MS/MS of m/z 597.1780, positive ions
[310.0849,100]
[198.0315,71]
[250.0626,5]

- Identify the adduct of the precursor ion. [2M+Na]+
- Which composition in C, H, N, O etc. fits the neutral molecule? C11H17N3O4S
- Parent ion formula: C22H34N6NaO8S2+
- DBE: 5
- Which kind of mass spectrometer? Bruker timsTOF Pro 2
- Collision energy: 60 eV
- Collision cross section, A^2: 280.3
